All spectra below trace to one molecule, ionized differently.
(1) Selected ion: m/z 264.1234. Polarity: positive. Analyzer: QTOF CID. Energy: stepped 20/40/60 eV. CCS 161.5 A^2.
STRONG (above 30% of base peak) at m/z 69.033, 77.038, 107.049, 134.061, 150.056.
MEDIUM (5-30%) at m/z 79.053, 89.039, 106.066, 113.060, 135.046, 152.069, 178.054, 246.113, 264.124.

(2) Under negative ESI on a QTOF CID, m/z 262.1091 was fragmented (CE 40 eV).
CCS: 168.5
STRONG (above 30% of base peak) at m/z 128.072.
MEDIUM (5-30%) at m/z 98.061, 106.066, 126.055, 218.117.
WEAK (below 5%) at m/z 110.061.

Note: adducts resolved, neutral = 263.1161 from 264.1234 as [M+H]+; 263.1164 from 262.1091 as [M-H]-.
formula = C14H17NO4
fragments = from the [M-H]- precursor, 218.117 C13H16NO2-; 128.072 C6H10NO2-; 126.055 C6H8NO2-; 106.066 C7H8N-; 98.061 C5H8NO-
smiles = Cc1ccc(C(=O)O)cc1NC(=O)CC1CCOC1
